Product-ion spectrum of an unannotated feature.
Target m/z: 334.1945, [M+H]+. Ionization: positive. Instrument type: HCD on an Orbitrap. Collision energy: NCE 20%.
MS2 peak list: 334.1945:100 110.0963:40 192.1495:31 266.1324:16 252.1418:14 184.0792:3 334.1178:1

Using [M+H]+, the arithmetic 334.1945 - 1.0073 gives 333.1872 Da for M.
13 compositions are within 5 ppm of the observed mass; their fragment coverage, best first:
C18H27N3OS -0.8 ppm, 100%
C15H28FN3O2S -4.2 ppm, 85%
C10H23N9O4 -0.2 ppm, 70%
C15H25F2N3O3 +2.5 ppm, 68%
C13H22F3N7 -5.0 ppm, 68%
Assigned: C18H27N3OS; ppm error -0.8; rings + double bonds 7.
The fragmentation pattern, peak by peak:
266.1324 C13H20N3OS+, loss of C5H8
252.1418 C14H22NOS+, loss of C4H6N2
192.1495 C11H18N3+, loss of C7H10OS
184.0792 C9H14NOS+, loss of C9H14N2
110.0963 C7H12N+, loss of C11H16N2OS
The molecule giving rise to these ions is Cc1cnn(C2CC3CCC(C2)N3C(=O)CSC2CCCC2)c1 (C18H27N3OS).
